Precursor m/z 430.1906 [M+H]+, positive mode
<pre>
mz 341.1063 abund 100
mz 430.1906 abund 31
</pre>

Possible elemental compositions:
C21H27N5O3S (-0.3 ppm), C16H30F2N3O6P (-1.6 ppm), C18H34ClFNO5P (-3.2 ppm), C23H28ClN3O3 (+3.3 ppm), C20H32ClN3O3S (-4.6 ppm); 63 CHNOPSFCl formulas within 5 ppm
Based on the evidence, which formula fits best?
C21H27N5O3S
Major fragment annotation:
341.1063 C17H17N4O2S+
Groups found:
amide; methoxy; thioether; benzene ring; indole
Compound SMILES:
COCCCNC(=O)CSc1nnc(-c2c[nH]c3ccccc23)n1CC1CCCO1
Instrument:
Orbitrap ID-X
CE:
20% (normalized)
